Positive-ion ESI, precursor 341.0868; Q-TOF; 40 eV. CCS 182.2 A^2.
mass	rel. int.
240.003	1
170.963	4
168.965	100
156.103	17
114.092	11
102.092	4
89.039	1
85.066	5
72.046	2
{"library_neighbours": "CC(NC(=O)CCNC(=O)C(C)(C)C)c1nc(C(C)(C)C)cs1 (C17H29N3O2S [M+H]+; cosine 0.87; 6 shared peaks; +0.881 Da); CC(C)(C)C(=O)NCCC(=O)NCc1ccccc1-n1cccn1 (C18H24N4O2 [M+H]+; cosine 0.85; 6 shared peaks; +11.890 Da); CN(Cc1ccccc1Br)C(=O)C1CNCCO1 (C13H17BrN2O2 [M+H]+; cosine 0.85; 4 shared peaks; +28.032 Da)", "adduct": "[M+H]+", "formula": "C15H21BrN2O2", "fragments": "168.965 C7H6Br+; 156.103 C8H14NO2+; 114.092 C6H12NO+; 102.092 C5H12NO+; 85.066 C5H9O+", "smiles": "CC(C)(C)C(=O)NCCC(=O)NCc1ccc(Br)cc1"}
